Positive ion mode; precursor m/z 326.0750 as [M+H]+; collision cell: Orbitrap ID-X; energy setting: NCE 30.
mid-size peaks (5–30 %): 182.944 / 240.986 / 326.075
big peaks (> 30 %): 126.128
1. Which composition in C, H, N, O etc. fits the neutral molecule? C15H20BrNO2
2. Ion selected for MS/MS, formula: C15H21BrNO2+
3. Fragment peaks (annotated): 240.986 C10H10BrO2+, 182.944 C7H4BrO+, 126.128 C8H16N+
4. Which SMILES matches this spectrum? CC(CN1CCCCC1)OC(=O)c1ccccc1Br
